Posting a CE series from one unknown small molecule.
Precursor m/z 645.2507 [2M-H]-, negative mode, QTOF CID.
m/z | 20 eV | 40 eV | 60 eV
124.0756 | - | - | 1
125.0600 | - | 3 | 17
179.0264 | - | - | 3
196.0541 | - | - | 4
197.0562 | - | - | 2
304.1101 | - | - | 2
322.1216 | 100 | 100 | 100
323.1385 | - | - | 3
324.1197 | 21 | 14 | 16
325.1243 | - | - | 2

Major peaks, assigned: 322.1216 C17H21ClNO3-; 125.0600 C7H9O2-. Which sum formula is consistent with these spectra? C17H22ClNO3. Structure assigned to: 4-[3-(2-chlorophenyl)-2-methylpropanamido]cyclohexane-1-carboxylic acid. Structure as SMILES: CC(Cc1ccccc1Cl)C(=O)NC1CCC(C(=O)O)CC1.
